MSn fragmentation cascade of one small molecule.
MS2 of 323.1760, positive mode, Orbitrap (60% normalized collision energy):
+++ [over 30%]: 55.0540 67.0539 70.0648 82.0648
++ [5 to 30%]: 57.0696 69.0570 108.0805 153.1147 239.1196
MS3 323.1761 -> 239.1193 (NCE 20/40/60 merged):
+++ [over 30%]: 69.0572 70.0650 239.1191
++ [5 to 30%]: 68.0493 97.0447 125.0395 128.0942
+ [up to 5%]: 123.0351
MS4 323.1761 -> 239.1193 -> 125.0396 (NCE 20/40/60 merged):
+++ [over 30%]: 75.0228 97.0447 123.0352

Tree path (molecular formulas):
C17H24FN2O3+ -(C5H8O)-> C12H16FN2O2+ -(C5H10N2O)-> C7H6FO+
Question: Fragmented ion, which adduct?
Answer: [M+H]+
Question: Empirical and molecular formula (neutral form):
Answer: C17H23FN2O3
Question: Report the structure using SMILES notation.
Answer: O=C(COc1ccc(F)cc1)NC1CCN(C2CCOCC2)C1
